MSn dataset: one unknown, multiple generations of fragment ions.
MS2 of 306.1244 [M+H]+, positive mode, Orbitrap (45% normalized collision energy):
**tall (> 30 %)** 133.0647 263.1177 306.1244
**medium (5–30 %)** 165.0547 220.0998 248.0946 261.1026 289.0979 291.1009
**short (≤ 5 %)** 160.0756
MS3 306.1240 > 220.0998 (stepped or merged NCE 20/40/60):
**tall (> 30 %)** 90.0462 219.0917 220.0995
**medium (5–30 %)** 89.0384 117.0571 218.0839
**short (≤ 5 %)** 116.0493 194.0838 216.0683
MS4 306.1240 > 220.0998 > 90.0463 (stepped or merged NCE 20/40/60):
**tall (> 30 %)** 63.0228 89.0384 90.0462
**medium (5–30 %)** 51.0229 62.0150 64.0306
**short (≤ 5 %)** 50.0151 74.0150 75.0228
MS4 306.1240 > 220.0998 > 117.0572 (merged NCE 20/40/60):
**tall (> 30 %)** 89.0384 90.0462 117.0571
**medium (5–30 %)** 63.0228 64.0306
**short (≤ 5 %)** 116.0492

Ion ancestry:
C18H16N3O2+ -(C3H4NO2)-> C15H12N2+ -(C8H6N2)-> C7H6+
1. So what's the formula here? C18H15N3O2
2. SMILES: COc1ccc(-c2ccnc(-c3ccc(C(N)=O)cc3)n2)cc1
